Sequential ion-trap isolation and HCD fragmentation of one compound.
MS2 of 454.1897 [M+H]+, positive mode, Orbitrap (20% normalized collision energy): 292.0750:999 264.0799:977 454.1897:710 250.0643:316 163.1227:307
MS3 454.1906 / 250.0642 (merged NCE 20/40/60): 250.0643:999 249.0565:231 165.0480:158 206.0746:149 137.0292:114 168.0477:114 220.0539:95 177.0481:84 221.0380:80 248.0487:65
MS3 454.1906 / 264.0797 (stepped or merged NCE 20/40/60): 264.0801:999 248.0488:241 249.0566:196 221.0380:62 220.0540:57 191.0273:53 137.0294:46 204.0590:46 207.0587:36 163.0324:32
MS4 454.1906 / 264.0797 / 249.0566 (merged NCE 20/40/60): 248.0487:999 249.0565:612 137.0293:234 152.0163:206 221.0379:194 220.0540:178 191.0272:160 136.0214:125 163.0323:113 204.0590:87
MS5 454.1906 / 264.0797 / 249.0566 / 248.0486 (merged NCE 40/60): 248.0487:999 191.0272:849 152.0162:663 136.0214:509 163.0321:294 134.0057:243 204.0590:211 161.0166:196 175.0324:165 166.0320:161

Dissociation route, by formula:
C23H28N5O3S+, minus C12H16N2O gives C11H12N3O2S+
C23H28N5O3S+, minus C11H14N2O gives C12H14N3O2S+, minus CH3 gives C11H11N3O2S+, minus H gives C11H10N3O2S+
1. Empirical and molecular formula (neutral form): C23H27N5O3S
2. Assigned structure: CCc1cnc2c(c1SCC(=O)N1CCN(c3ccccc3)CC1)c(=O)n(C)c(=O)n2C
